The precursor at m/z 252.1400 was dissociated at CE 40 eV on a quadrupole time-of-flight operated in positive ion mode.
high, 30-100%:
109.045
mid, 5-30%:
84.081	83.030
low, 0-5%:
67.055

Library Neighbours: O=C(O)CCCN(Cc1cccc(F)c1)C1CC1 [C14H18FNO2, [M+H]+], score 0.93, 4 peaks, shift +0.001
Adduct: [M+H]+
Formula: C14H18FNO2
Fragments: 109.045 C7H6F+; 84.081 C5H10N+
Smiles: COCC1CCC1NC(=O)Cc1cccc(F)c1
